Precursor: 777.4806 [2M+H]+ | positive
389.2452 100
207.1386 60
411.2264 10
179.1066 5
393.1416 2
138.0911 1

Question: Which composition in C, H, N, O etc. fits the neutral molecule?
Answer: C22H32N2O4
Question: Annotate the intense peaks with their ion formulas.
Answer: 389.2452 C22H33N2O4+; 207.1386 C13H19O2+; 179.1066 C11H15O2+
Question: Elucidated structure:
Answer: CCOc1ccc(C(C)(C)C(=O)NC2CCC(=O)NC23CCC3)cc1OCC
Question: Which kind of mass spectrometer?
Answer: Bruker timsTOF Pro 2
Question: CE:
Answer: stepped 20/40/60 eV
Question: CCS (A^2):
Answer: 268.9
